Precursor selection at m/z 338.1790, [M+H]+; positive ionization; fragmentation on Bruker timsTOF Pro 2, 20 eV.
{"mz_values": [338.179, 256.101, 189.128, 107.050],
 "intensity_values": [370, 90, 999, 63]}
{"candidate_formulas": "C18H27NO3S (+1.7 ppm), C15H25F2NO5 (+4.9 ppm), C17H30Cl2FN (-6.6 ppm), C15H29Cl2N3O (+8.8 ppm), C14H23N7OS (+9.6 ppm); 31 CHNOPSFCl formulas within 10 ppm", "formula": "C18H27NO3S", "precursor_ion": "C18H28NO3S+", "smiles": "O=S1(=O)CCCC(NCc2cccc(OC3CCCCC3)c2)C1"}
